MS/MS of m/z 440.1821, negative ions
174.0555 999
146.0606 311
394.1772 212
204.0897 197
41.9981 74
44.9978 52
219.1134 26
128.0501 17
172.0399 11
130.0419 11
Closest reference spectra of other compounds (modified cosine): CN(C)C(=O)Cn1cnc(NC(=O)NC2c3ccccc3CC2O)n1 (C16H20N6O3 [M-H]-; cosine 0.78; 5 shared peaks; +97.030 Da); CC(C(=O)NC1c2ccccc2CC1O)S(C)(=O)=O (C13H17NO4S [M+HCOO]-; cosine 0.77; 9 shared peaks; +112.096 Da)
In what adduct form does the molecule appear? [M+HCOO]-
Predicted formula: C22H25N3O4
Molecular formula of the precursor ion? C23H26N3O6-
Which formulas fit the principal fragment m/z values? 394.1772 C22H24N3O4-; 174.0555 C10H8NO2-; 146.0606 C9H8NO-
Losses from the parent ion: CH2O2 (formic acid from the adduct) to 394.1772
Structural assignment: COc1ccc(C(=O)N2CCCC2)cc1NC(=O)NC1c2ccccc2CC1O
MS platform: Orbitrap ID-X
Energy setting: merged NCE 15/20/60
